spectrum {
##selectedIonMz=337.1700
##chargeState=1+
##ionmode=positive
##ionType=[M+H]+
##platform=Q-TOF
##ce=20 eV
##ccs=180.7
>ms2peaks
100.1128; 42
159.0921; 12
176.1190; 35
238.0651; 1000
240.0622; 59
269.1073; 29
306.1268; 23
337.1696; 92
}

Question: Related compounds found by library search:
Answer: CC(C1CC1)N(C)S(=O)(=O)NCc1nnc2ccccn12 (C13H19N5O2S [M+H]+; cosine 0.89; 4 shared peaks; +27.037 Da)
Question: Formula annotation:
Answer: C16H24N4O2S
Question: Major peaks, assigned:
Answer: 238.0651 C10H12N3O2S+; 176.1190 C10H14N3+; 100.1128 C6H14N+
Question: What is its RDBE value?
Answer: 7
Question: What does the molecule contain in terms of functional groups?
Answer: sulfonamide; benzene ring; imidazole
Question: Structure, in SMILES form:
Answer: CCn1c(CNS(=O)(=O)N(C)C(C)C2CC2)nc2ccccc21
